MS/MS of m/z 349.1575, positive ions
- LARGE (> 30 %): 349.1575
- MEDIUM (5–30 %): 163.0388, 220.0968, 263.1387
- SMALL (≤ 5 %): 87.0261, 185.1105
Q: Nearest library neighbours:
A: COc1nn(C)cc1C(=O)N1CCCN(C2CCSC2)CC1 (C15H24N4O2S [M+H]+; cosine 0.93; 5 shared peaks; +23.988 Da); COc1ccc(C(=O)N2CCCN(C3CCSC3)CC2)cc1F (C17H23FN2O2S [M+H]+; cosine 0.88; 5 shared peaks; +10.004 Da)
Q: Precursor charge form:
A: [M+H]+
Q: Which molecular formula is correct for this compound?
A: C18H24N2O3S
Q: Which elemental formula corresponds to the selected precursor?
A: C18H25N2O3S+
Q: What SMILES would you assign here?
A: O=C(c1cccc2c1OCCO2)N1CCCN(C2CCSC2)CC1
Q: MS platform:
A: Orbitrap ID-X
Q: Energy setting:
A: 20% (normalized)
